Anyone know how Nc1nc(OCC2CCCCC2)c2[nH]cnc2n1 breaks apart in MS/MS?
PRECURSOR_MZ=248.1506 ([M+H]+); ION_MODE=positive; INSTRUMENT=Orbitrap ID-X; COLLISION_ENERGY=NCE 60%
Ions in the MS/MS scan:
over 30%: [55.0540 [C4H7+] 135.0301 [C5H3N4O+] 152.0567 [C5H6N5O+]]
5 to 30%: [110.0347]
up to 5%: [69.0696 [C5H9+]]
